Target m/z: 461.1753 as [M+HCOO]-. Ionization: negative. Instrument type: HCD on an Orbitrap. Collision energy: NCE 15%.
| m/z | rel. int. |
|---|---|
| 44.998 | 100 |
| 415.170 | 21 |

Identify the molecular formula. C22H28N2O4S
Peak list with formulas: 415.170 C22H27N2O4S-
Neutral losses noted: CH2O2 (formic acid from the adduct) to 415.170
SMILES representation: CCS(=O)(=O)c1ccc(C(C)NC(=O)N2CCCc3cc(OC)ccc3C2)cc1
